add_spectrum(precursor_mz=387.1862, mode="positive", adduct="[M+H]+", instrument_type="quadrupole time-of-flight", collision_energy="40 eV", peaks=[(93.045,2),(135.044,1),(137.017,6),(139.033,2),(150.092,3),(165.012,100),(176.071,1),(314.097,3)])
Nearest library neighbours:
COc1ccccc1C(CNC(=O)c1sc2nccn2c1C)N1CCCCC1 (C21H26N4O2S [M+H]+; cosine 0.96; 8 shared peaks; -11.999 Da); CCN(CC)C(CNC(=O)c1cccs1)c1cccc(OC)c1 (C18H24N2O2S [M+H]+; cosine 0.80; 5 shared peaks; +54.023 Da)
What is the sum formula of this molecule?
C20H26N4O2S
What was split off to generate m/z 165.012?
C13H22N2O
Substructures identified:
amide; methoxy; tertiary amine; benzene ring; imidazole; thiazole
Top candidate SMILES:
CCN(CC)C(CNC(=O)c1sc2nccn2c1C)c1cccc(OC)c1
